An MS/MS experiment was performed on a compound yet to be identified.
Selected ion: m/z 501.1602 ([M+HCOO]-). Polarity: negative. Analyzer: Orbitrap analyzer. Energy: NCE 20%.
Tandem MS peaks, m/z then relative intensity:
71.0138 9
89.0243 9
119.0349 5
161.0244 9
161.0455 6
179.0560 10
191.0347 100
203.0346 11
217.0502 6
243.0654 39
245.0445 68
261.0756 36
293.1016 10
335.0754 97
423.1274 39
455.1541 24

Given [M+HCOO]-, one obtains M = 501.1602 - 44.9982 = 456.1620 Da.
Note: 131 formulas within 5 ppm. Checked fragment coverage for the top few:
C20H23F3N4O5 -0.1 ppm, 100%
C18H20N10O5 +0.4 ppm, 100%
C21H28O11 -2.6 ppm, 100%
Equal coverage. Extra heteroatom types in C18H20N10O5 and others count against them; C21H28O11 stands (-2.6 ppm, RDBE 8).
How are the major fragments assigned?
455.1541 C21H27O11-, loss of formic acid from the adduct (CH2O2)
423.1274 C20H23O10-, loss of C2H6O3
335.0754 C16H15O8-, loss of C6H14O5
293.1016 C15H17O6-, loss of C7H12O7
261.0756 C14H13O5-, loss of C8H16O8
245.0445 C13H9O5-, loss of C9H20O8
243.0654 C14H11O4-, loss of C8H18O9
203.0346 C11H7O4-, loss of C11H22O9
179.0560 C6H11O6-, loss of C16H18O7
Here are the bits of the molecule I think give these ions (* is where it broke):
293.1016 *OC(c1cc2ccc(=O)oc2cc1OC)C(O)C(C)(C)O
243.0654 *c1cc2oc(=O)ccc2cc1C(*)C(O)C(C)(C)O
203.0346 *OC(*)c1cc2ccc(=O)oc2cc1OC
179.0560 *OC1OC(CO)C(O)C(O)C1O
Structure: COc1cc2oc(=O)ccc2cc1C(OC1OC(CO)C(O)C(O)C1O)C(O)C(C)(C)O (C21H28O11).
